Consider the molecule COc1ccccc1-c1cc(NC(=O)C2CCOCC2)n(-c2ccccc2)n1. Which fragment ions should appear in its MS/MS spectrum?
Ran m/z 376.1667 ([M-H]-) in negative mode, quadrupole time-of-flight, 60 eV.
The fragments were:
233.072:100 276.078:66 118.030:47 144.045:39 156.032:39 248.082:28 157.040:21 193.076:10 200.047:6 141.046:5 102.036:4 117.034:4 117.048:4
